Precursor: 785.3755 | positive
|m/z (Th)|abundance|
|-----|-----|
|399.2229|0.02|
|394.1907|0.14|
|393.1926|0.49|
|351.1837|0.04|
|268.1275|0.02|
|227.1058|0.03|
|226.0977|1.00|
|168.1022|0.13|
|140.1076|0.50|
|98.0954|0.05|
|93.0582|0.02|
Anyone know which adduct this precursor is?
[2M+H]+
Determine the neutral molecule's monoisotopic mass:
392.1848
Which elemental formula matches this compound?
C22H24N4O3
Give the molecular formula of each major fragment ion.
393.1926 C22H25N4O3+; 226.0977 C13H12N3O+; 140.1076 C8H14NO+
How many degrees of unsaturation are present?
13
Proposed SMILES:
CC(=O)NC(c1nc(-c2ccc(OCc3cccnc3)cc2)no1)C1CCCC1
So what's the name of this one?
N-[cyclopentyl(3-{4-[(pyridin-3-yl)methoxy]phenyl}-1,2,4-oxadiazol-5-yl)methyl]acetamide
Instrument:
Bruker timsTOF Pro 2
Which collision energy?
40 eV
CCS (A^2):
275.4
